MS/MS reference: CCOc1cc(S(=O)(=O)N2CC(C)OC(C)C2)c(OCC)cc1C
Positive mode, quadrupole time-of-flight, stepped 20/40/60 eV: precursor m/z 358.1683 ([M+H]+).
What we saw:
Tall, 30-100%: 139.039,151.076 [C9H11O2+],179.107 [C11H15O2+],199.043 [C9H11O3S+],358.169 [C17H28NO5S+] | Medium, 5-30%: 91.054,95.086,98.097 [C6H12N+],105.070 [C8H9+],111.044,114.092 [C6H12NO+],123.044,136.052,171.012,195.102,243.069 [C11H15O4S+]
CCS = 183.4
